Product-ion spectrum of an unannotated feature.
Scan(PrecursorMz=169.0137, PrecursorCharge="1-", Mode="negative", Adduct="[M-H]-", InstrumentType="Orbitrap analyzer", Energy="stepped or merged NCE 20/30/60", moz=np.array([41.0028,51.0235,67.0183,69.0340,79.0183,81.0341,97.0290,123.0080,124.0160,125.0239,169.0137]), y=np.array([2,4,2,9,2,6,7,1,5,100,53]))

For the [M-H]- case the neutral comes to 169.0137 + 1.0073 = 170.0210 Da.
How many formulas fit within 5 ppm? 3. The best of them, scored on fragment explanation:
C5H8F2O2S -1.9 ppm, 99%
C7H6O5 -3.2 ppm, 100%
C8H7FOS +4.8 ppm, 18%
Scoring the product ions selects C7H6O5 (mass error -3.2 ppm, RDBE 5).
Fragment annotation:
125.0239 C6H5O3-, loss of carbon dioxide (CO2)
124.0160 C6H4O3-, loss of CHO2
97.0290 C5H5O2-, loss of C2O3
81.0341 C5H5O-, loss of C2O4
Thus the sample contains Gallic acid (C7H6O5), drawn as O=C(O)c1cc(O)c(O)c(O)c1.
Classification: Benzenoids > Benzene and substituted derivatives > Benzoic acids and derivatives
Anyone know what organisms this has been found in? Vitis vinifera, Camellia sinensis, Terminalia chebula, Rhodiola rosea and 306 more
